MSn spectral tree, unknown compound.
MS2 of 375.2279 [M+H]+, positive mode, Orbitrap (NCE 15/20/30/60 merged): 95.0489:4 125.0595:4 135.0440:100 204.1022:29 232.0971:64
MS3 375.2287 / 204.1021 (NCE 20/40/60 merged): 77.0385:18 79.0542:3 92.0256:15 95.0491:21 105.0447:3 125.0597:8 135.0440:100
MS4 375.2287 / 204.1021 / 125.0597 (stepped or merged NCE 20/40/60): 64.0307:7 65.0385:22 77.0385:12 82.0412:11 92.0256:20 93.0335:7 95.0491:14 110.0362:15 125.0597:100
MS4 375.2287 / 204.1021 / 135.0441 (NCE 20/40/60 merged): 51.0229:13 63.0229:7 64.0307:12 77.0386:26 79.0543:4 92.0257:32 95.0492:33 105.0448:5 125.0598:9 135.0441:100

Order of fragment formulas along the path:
C21H31N2O4+, minus C9H17NO2 gives C12H14NO2+, minus C5H5N gives C7H9O2+
C21H31N2O4+, minus C9H17NO2 gives C12H14NO2+, minus C4H7N gives C8H7O2+
formula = C21H30N2O4
smiles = COc1ccc(C(=O)N2CCCC2C(=O)NCC2CCOC2C(C)C)cc1
